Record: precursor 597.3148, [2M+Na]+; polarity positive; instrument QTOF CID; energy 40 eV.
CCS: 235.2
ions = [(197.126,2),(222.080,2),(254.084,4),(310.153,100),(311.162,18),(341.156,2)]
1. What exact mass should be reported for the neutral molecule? 287.1634
2. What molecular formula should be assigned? C16H21N3O2
3. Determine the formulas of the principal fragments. 310.153 C16H21N3NaO2+
4. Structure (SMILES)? C(c1ccc(C(=O)NCC(C)(C)CO)cc1)n1cccn1
